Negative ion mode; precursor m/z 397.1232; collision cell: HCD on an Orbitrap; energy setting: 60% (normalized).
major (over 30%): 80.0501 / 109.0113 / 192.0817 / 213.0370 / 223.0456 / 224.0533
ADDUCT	[M-H]-
CANDIDATE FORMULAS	C21H22N2O4S (+1.1 ppm), C11H26ClF2N4O5P (+1.8 ppm), C18H26ClF3O2S (+2.7 ppm), C17H26F3O3PS (+3.1 ppm), C10H22ClF3N6O5 (+3.1 ppm); 83 CHNOPSFCl formulas within 5 ppm
FORMULA	C21H22N2O4S
RDBE	12
SMILES	c1cccc(C(C(=O)N2CC(CO)C(CO)C2)n2sc3ccccc3c2=O)c1
